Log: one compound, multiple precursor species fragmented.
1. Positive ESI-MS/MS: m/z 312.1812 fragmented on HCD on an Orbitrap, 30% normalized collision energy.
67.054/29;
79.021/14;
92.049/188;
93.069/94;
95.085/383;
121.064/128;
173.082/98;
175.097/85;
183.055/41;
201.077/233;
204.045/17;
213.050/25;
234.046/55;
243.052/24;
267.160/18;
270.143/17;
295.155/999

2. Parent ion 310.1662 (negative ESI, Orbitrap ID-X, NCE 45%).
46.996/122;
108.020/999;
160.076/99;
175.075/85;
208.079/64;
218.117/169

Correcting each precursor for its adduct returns 311.1739 from 312.1812 as [M+H]+, 311.1735 from 310.1662 as [M-H]-.
{"formula": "C17H21N5O", "fragments": "from the [M+H]+ precursor, 295.155 C17H19N4O+, 201.077 C10H9N4O+, 121.064 C8H9O+, 95.085 C7H11+, 92.049 C6H6N+", "smiles": "NC1CC2CC(C(=O)Nc3cnn(Cc4cccnc4)c3)CC12", "name": "rac-(1R,5R,6S)-6-amino-N-{1-[(pyridin-3-yl)methyl]-1H-pyrazol-4-yl}bicyclo[3.2.0]heptane-3-carboxamide"}
